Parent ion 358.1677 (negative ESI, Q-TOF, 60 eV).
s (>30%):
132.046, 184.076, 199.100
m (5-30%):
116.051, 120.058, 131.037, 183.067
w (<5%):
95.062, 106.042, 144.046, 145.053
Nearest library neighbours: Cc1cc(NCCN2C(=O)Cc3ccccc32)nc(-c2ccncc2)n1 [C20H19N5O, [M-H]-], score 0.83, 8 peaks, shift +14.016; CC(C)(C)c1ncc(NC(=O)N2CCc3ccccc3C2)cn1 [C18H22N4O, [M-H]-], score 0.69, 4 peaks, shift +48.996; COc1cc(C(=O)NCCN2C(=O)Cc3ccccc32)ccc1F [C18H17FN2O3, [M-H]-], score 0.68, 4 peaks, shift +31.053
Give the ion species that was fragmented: [M-H]-
So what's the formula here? C21H21N5O
Assign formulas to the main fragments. 199.100 C11H11N4-, 183.067 C10H7N4-, 132.046 C8H6NO-, 120.058 C6H6N3-, 116.051 C8H6N-
Deduced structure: c1cnccc1-c1nc(CC)cc(NCCN2C(=O)Cc3ccccc32)n1
